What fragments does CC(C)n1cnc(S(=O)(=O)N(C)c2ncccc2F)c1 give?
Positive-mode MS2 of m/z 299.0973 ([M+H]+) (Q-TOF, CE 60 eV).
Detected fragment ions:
67.030:10%
70.022:8%
76.019:5%
78.034:4%
80.051:3%
81.058:6%
87.002:15%
93.045:3%
96.025:24%
97.033:81%
98.040:100%
107.061:5%
108.069:3%
109.076:9%
112.043:6%
114.997:3%
125.051:37%
127.067:11%
130.991:18%
151.053:3%
